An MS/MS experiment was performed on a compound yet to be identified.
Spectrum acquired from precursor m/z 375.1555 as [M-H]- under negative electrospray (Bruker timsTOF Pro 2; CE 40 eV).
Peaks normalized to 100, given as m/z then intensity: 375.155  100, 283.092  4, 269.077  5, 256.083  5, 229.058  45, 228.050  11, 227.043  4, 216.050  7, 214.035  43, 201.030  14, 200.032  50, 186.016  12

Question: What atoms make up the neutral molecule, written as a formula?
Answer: C18H19F3N6
Question: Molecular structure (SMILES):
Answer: FC(F)(F)c1nc(N2CCCN(Cc3ccccc3)CC2)c2nc[nH]c2n1
